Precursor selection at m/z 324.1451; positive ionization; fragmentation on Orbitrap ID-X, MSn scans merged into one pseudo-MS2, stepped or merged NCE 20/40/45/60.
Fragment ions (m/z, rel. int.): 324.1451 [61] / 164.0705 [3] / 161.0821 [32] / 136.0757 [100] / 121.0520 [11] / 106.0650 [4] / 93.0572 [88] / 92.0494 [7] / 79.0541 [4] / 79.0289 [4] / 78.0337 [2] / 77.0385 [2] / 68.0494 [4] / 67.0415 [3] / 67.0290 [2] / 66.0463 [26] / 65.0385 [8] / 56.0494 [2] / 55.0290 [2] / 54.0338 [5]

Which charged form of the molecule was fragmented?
[M+H]+
Candidate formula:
C17H17N5O2
Structure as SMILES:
O(C)c1ccc(NC(=O)c2ccc3nnc(C4CC4)n3n2)c(C)c1
